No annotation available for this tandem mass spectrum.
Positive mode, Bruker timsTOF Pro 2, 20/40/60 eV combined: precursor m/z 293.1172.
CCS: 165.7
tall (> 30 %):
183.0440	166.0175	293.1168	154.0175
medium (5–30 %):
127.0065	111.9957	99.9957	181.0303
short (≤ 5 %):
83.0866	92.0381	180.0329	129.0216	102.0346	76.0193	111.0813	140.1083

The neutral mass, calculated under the [M+H]+ assumption, is 293.1172 - 1.0073 = 292.1099 Da.
formula_candidates=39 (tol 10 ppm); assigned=C14H17ClN4O; error=+2.9 ppm; rdbe=8
Fragment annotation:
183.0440 C7H8ClN4+, loss of C7H10O
166.0175 C7H5ClN3+, loss of C7H13NO
154.0175 C6H5ClN3+, loss of C8H13NO
83.0866 C6H11+, loss of C8H7ClN4O
Spectrum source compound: C=C(C)CC(C)C(=O)NCc1nnc2ccc(Cl)cn12, C14H17ClN4O.
